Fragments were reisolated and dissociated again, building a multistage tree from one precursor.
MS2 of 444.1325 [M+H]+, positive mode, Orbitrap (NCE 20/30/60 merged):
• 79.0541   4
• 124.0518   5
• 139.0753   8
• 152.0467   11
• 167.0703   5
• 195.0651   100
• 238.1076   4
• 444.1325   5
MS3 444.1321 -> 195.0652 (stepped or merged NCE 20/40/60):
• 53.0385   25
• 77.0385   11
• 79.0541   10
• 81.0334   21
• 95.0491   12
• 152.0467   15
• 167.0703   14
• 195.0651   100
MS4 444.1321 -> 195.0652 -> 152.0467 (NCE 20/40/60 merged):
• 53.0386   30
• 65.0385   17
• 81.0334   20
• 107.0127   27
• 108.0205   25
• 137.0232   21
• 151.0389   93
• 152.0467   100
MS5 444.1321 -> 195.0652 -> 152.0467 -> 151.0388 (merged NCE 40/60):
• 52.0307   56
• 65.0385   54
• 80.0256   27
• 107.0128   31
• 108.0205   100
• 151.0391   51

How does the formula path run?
C22H23ClN3O5+ -(C12H12ClN3O)-> C10H11O4+ -(C2H3O)-> C8H8O3+ -(H)-> C8H7O3+
1. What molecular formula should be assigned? C22H22ClN3O5
2. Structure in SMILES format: c1(=O)ccc(-c2ccc(Cl)cc2)nn1CCNC(=O)c1cc(OC)c(OC)c(OC)c1
